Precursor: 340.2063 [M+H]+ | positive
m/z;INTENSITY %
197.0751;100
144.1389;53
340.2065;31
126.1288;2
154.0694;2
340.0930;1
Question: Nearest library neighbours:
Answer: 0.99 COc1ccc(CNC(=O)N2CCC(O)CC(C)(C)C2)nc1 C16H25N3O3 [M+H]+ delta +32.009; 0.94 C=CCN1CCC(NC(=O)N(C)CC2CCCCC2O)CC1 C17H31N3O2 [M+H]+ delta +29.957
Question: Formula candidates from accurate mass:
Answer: C17H26F5N (+1.4 ppm), C17H29N3O2S (+2.9 ppm), C16H28F3NO3 (-9.2 ppm), C17H26FN3O3 (+9.4 ppm); 27 CHNOPSFCl formulas within 10 ppm
Question: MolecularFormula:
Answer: C17H29N3O2S
Question: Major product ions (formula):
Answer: 197.0751 C9H13N2OS+; 144.1389 C8H18NO+
Question: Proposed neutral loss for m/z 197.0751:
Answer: C8H17NO
Question: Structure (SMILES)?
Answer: CCc1nc(CCNC(=O)N(C)CC2CCCCC2O)sc1C
Question: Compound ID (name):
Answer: 3-[2-(4-ethyl-5-methyl-1,3-thiazol-2-yl)ethyl]-1-[(2-hydroxycyclohexyl)methyl]-1-methylurea
Question: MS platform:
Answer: Bruker timsTOF Pro 2
Question: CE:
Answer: 20 eV
Question: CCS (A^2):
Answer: 183.2
